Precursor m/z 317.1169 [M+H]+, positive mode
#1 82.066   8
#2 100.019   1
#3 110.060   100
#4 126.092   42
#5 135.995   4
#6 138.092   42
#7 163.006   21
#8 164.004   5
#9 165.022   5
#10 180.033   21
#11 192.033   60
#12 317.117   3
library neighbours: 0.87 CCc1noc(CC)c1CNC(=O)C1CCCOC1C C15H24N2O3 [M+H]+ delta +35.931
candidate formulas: C12H26FO2PS2 (+0.1 ppm), C16H17ClN4O (+1.7 ppm), C8H21ClN6O3S (+3.8 ppm), C14H13FN6O2 (+3.9 ppm), C11H25O6PS (-4.2 ppm); 61 CHNOPSFCl formulas within 10 ppm
formula: C16H17ClN4O
rdbe: 10
groups: benzene ring; aryl chloride
smiles: CCc1noc(CC)c1CNc1cnc2cc(Cl)ccc2n1
instrument: Bruker timsTOF Pro 2
collision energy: stepped 20/40/60 eV
ccs: 174.7
